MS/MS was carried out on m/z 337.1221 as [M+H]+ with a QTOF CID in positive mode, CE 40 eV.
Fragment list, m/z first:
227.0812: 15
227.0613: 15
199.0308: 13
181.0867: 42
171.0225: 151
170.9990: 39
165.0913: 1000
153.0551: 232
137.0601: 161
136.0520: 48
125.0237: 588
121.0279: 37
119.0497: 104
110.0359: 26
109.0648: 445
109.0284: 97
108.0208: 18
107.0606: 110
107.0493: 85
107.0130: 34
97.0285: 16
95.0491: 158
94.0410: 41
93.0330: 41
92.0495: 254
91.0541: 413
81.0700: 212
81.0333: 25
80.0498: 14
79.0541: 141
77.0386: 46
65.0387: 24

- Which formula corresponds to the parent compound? C16H20N2O4S
- Which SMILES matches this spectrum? c1(S(=O)(=O)NCc2ccccn2)ccc(OCC)c(OCC)c1
